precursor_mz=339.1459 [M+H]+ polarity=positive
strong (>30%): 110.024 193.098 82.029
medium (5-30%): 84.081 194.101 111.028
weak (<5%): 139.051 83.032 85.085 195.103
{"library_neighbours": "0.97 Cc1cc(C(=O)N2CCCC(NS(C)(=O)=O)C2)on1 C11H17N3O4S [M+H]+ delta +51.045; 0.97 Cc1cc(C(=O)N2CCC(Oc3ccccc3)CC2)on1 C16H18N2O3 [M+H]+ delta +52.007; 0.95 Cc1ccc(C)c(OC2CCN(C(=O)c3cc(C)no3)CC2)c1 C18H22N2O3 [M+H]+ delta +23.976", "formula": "C18H18N4O3", "diagnostic_ions": "84.081 = tetrahydropyridinium (piperidine type)", "groups": "amide, benzene ring, piperidine", "name": "1-(3-methyl-1,2-oxazole-5-carbonyl)-2-(3-phenyl-1,2,4-oxadiazol-5-yl)piperidine", "smiles": "Cc1cc(C(=O)N2CCCCC2c2nc(-c3ccccc3)no2)on1", "instrument": "Bruker timsTOF Pro 2", "collision_energy": "40 eV", "ccs": "181.0"}
